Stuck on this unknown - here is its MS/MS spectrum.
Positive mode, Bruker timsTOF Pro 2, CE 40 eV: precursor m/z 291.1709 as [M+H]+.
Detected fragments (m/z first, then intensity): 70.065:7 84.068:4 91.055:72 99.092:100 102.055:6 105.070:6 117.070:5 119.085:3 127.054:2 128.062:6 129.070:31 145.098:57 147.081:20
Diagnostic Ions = 91.055 = benzyl/tropylium
Formula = C16H22N2O3
Rdbe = 7
Smiles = C1CN(CC(=O)O)CCN1C(=O)CCCc1ccccc1
